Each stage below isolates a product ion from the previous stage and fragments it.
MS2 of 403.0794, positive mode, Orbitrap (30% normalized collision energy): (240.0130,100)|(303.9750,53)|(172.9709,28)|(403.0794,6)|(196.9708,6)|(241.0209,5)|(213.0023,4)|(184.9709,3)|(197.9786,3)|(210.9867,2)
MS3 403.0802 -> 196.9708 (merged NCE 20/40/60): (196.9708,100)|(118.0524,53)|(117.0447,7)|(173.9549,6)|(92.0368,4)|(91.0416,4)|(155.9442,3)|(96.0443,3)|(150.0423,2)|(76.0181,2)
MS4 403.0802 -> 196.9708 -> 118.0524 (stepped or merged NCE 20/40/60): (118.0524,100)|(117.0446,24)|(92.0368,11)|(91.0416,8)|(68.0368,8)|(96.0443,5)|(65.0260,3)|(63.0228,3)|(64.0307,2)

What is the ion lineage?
C15H24BrN4O2S+ -(C8H18N2O2S)-> C7H6BrN2+ -(Br)-> C7H6N2+
PRECURSOR_TYPE: [M+H]+. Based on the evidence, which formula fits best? C15H23BrN4O2S. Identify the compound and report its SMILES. CC1CCN(S(=O)(=O)N2CCN(c3ccc(Br)cn3)CC2)CC1. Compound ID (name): 1-(5-bromopyridin-2-yl)-4-[(4-methylpiperidin-1-yl)sulfonyl]piperazine.
